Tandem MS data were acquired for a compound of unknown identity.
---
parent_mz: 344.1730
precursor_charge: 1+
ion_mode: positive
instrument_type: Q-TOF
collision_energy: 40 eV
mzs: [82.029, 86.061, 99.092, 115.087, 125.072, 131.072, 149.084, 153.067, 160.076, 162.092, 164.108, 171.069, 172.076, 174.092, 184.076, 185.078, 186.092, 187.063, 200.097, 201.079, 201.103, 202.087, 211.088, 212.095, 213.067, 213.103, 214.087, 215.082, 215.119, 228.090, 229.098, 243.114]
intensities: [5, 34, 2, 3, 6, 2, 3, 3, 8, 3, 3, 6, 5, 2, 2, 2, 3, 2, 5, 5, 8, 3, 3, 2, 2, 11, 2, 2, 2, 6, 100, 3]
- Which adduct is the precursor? [M+H]+
- State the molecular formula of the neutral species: C17H21N5O3
- functional_groups: amide, methoxy, benzene ring
- Give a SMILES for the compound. COc1ccc2c(c1NC(=O)c1cn(CC(=O)N(C)C)nn1)CCC2
